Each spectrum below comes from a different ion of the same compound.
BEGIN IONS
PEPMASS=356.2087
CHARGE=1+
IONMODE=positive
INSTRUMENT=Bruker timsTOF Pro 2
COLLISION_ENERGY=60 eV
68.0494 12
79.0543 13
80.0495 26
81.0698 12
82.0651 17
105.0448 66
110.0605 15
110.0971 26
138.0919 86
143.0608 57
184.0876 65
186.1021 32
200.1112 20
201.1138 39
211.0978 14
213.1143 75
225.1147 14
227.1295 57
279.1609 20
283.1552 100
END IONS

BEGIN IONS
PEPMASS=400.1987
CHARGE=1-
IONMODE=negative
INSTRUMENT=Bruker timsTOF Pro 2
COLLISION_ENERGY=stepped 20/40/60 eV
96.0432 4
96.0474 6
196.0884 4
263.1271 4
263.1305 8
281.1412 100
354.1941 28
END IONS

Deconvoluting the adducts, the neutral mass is 355.2014 from 356.2087 as [M+H]+, 355.2005 from 400.1987 as [M+HCOO]-.
What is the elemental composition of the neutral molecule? C19H25N5O2. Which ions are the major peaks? from the [M+H]+ precursor, 283.1552 C16H19N4O+, 213.1143 C12H13N4+, 184.0876 C11H10N3+, 138.0919 C8H12NO+, 105.0448 C6H5N2+. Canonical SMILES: CNC(=O)CC1(O)CCCN(c2nc(-c3cccnc3)nc(C)c2C)C1. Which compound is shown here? 2-{1-[5,6-dimethyl-2-(pyridin-3-yl)pyrimidin-4-yl]-3-hydroxypiperidin-3-yl}-N-methylacetamide.
